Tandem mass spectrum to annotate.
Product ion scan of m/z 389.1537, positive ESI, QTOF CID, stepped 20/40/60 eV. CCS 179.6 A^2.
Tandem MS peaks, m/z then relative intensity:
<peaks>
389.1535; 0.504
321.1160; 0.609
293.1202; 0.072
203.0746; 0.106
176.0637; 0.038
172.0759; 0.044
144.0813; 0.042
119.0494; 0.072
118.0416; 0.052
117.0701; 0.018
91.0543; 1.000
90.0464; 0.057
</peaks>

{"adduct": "[M+H]+", "neutral_mass": "388.1459", "precursor_ion": "C18H19F2N6O2+", "fragments": "321.1160 C15H15F2N4O2+; 203.0746 C7H9F2N4O+; 172.0759 C11H10NO+; 119.0494 C8H7O+; 91.0543 C7H7+", "diagnostic_ions": "91.0543 = benzyl/tropylium", "formula": "C18H18F2N6O2", "rdbe": "12", "groups": "amide, benzene ring, pyrazole", "smiles": "C(c1ccc(C(=O)N2CCn3c(nn(CC(F)F)c3=O)C2)cc1)n1cccn1"}
